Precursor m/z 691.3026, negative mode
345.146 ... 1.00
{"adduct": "[2M-H]-", "neutral_mass": "346.1542", "formula": "C19H18N6O", "instrument": "Bruker timsTOF Pro 2", "collision_energy": "20/40/60 eV combined", "ccs": "257.5"}
